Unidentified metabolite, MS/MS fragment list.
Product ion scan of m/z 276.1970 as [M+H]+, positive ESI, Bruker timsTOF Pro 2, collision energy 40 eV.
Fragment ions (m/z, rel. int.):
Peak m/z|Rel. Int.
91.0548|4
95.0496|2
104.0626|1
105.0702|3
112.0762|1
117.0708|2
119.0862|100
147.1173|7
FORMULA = C17H25NO2
SMILES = Cc1cc(C)cc(CC(C)NC(=O)C2(O)CCCC2)c1
